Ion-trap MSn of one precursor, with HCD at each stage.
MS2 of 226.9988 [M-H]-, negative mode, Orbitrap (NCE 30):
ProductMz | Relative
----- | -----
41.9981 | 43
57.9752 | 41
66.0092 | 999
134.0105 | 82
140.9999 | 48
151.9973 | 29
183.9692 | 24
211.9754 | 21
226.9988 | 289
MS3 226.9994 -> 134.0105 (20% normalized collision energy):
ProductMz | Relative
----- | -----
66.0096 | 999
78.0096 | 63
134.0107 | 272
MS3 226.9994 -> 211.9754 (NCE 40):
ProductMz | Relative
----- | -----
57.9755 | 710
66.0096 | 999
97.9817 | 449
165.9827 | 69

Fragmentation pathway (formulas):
C5H3N6O3S- -(CH3NO2S)-> C4N5O-
C5H3N6O3S- -(CH3)-> C4N6O3S-
Formula: C5H4N6O3S
Class: Aryl thioethers
Smiles: n1nc2nc(SC)[nH]n2c(=O)c1[N+](=O)[O-]
Name: Riamilovir
